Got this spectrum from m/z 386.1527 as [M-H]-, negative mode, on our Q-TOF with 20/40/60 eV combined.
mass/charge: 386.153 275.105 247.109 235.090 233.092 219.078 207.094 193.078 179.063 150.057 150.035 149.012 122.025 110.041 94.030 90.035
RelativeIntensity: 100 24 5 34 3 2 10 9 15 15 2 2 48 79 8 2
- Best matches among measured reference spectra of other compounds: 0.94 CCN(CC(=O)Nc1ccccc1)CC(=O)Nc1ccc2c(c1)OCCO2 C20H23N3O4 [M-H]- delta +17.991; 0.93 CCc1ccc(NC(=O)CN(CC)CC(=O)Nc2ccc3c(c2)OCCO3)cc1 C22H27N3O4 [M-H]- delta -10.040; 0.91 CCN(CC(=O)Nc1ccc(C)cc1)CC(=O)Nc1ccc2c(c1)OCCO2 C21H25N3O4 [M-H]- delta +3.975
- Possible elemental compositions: C20H22FN3O4 (+1.4 ppm), C15H25N5O5S (+6.0 ppm), C13H31ClN5O2PS (-6.4 ppm); 97 CHNOPSFCl formulas within 10 ppm
- Neutral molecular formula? C20H22FN3O4
- Assigned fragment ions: 235.090 C12H12FN2O2-; 122.025 C6H4NO2-; 110.041 C6H5FN-
- What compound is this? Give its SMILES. CCN(CC(=O)Nc1ccc(F)cc1)CC(=O)Nc1ccc2c(c1)OCCO2
